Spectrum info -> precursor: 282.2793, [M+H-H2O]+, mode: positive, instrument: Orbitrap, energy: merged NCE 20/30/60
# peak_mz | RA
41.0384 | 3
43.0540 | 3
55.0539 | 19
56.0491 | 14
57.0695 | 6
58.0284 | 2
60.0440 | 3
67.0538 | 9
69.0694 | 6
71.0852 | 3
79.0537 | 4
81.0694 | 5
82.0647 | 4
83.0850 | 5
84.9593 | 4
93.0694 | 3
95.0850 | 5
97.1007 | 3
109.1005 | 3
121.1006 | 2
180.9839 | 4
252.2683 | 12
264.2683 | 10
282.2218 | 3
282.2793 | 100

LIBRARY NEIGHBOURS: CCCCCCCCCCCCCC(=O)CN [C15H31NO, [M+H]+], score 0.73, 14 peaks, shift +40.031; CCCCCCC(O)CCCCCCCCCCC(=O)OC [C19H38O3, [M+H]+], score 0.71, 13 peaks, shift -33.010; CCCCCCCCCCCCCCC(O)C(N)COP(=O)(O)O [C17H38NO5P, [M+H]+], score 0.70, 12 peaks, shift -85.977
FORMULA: C18H37NO2
FRAGMENTS: 252.2683 C17H34N+; 56.0491 C3H6N+; 55.0539 C4H7+
GROUPS: alcohol; primary amine; long alkyl chain
SMILES: CCCCCCCCCCCCCC=CC(O)C(N)CO
NAME: sphingosine
REPORTED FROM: Homo sapiens
